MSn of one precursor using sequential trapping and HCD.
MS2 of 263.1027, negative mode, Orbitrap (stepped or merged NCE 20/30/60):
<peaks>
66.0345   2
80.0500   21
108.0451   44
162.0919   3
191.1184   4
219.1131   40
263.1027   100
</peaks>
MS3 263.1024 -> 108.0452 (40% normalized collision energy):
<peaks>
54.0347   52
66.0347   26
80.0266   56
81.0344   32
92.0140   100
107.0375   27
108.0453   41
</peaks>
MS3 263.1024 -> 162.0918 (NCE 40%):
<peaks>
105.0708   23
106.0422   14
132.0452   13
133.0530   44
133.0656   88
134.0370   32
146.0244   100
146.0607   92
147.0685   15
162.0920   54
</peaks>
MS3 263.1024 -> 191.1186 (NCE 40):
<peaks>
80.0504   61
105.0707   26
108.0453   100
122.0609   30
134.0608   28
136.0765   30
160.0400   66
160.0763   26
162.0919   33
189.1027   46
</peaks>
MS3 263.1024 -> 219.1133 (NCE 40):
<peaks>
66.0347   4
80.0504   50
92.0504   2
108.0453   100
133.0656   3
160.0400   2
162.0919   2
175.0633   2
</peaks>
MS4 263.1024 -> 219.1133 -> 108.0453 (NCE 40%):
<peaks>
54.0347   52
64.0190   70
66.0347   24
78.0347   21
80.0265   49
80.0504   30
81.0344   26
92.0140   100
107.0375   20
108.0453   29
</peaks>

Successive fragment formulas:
C13H15N2O4- -(C7H9NO3)-> C6H6NO-
C13H15N2O4- -(C2O3)-> C11H15N2O-
C13H15N2O4- -(CO2)-> C12H15N2O2- -(C6H9NO)-> C6H6NO-
Which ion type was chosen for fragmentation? [M-H]-
Elemental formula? C13H16N2O4
Structure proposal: C1CN(C(=O)c2ccn(C)c(=O)c2)CCC1C(=O)O
